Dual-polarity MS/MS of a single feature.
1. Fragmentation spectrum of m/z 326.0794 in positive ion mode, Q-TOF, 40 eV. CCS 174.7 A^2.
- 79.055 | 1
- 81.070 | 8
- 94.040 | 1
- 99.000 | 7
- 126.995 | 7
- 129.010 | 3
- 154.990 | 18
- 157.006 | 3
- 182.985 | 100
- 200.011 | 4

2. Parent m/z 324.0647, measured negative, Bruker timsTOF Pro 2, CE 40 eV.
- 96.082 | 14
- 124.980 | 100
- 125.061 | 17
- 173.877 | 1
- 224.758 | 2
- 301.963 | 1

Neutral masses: 325.0721 from 326.0794 as [M+H]+; 325.0720 from 324.0647 as [M-H]-.
{"formula": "C15H16ClNO5", "fragments": "from the [M-H]- precursor, 125.061 C7H9O2-; 124.980 C6H2ClO-; 96.082 C6H10N-", "name": "4-(7-chloro-1,3-dioxaindane-5-amido)cyclohexane-1-carboxylic acid", "smiles": "O=C(NC1CCC(C(=O)O)CC1)c1cc(Cl)c2c(c1)OCO2"}
